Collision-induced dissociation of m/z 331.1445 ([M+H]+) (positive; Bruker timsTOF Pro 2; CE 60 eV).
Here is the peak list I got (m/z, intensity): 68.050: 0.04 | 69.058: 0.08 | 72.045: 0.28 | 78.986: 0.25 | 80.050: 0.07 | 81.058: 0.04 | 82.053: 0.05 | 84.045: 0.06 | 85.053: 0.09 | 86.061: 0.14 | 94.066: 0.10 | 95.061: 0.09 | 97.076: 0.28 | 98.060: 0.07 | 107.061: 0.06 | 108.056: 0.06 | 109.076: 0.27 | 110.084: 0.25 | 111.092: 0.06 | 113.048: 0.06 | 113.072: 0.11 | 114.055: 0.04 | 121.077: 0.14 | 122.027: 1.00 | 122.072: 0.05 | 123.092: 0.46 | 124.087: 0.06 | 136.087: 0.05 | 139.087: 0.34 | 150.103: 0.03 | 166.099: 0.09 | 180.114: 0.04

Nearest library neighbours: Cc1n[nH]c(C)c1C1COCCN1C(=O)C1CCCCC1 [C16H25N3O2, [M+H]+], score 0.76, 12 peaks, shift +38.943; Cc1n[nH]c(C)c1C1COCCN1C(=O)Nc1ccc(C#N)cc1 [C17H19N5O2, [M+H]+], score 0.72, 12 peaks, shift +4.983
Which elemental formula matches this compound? C13H22N4O4S
Fragment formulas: 139.087 C7H11N2O+, 123.092 C7H11N2+, 122.027 C3H8NO2S+, 97.076 C5H9N2+, 72.045 C3H6NO+
Identify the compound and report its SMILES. Cc1n[nH]c(C)c1C1COCCN1C(=O)CN(C)S(C)(=O)=O
